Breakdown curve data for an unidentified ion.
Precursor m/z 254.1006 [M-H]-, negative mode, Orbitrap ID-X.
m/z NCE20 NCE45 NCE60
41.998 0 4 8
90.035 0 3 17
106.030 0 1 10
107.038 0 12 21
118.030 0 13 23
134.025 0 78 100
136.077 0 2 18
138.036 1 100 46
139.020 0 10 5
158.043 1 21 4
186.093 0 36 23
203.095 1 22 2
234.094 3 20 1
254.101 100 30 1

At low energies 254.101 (C13H14F2NO2-) dominates the spectrum; 134.025 (C7H4NO2-) does so at high energies.
Question: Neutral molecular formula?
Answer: C13H15F2NO2
Question: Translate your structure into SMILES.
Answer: O=C(Nc1ccc(OC(F)F)cc1)C1CCCC1
